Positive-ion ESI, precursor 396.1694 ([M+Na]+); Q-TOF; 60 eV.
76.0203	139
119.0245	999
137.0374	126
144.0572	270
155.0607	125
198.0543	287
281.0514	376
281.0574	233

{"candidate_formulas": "C22H28ClNO2 (-1.8 ppm), C23H23N3O2 (+3.1 ppm), C17H34Cl2FNS (+7.7 ppm), C12H25F2N5O6 (+7.7 ppm), C17H28FN3O3S (-9.0 ppm); 67 CHNOPSFCl formulas within 10 ppm", "formula": "C23H23N3O2", "precursor_ion": "C23H23N3NaO2+", "fragments": "198.0543 C12H8NO2+; 155.0607 C10H7N2+; 144.0572 C8H6N3+; 137.0374 C11H5+; 119.0245 C6H3N2O+", "rdbe": "14", "smiles": "c1cccc(-c2ccc(C(=O)N3CCNC(=O)CC3c3ccccc3)n2C)c1"}
